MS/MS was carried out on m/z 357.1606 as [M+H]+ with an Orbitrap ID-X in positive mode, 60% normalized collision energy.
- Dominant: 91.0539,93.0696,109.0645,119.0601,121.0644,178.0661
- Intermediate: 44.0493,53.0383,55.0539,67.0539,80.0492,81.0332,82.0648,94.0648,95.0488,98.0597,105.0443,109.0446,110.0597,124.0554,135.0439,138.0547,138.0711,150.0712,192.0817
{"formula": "C20H21FN2O3", "diagnostic_ions": "109.0446 = fluorobenzyl", "smiles": "Cc1ccc(OCC(=O)NCC2CC(=O)N(c3ccc(F)cc3)C2)cc1"}
